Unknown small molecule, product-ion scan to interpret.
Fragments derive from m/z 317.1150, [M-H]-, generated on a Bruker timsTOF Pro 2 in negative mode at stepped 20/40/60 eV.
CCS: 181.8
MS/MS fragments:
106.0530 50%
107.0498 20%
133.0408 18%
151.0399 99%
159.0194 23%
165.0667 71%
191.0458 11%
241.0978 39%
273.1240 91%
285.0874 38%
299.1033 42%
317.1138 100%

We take [M-H]-, so the intact neutral weighs 317.1150 + 1.0073 = 318.1223 Da.
Only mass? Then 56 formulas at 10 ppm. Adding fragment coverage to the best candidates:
C9H18N8O3S +0.1 ppm, 86%
C16H18N2O5 +2.2 ppm, 90%
C11H19ClN6O3 +4.9 ppm, 83%
C10H19N6O4P +5.5 ppm, 86%
The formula C16H18N2O5 best accounts for the observed fragments, at +2.2 ppm and RDBE 9.
Product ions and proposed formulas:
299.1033 C16H15N2O4-, loss of water (H2O)
285.0874 C15H13N2O4-, loss of methanol (CH4O)
273.1240 C15H17N2O3-, loss of carbon dioxide (CO2)
241.0978 C14H13N2O2-, loss of C2H4O3
165.0667 C8H9N2O2-, loss of C8H8O3
159.0194 C8H3N2O2-, loss of C8H14O3
151.0399 C8H7O3-, loss of C8H10N2O2
Fragments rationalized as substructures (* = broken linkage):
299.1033 *C(=O)C1CC=CCC1C(=O)Nc1ccc(NC(=O)OC)cc1
285.0874 *C(=O)Nc1ccc(NC(=O)C2CC=CCC2C(=O)O)cc1
273.1240 *C1CC=CCC1C(=O)Nc1ccc(NC(=O)OC)cc1
165.0667 *Nc1ccc(NC(=O)OC)cc1
In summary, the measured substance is c1cc(NC(=O)OC)ccc1NC(=O)C1CC=CCC1C(=O)O, of composition C16H18N2O5.
